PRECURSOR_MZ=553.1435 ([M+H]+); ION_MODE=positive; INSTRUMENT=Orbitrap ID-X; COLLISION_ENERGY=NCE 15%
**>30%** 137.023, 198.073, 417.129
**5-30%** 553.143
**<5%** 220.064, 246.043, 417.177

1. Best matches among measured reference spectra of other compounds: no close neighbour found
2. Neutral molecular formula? C28H23ClF2N4O4
3. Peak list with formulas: 417.129 C21H20ClF2N4O+, 198.073 C10H10F2NO+, 137.023 C7H5O3+
4. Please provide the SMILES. Cc1cnc(Cl)nc1-c1ccc(N(Cc2ccc(CNC(=O)C(F)F)cc2)C(=O)c2ccc(O)cc2O)cc1
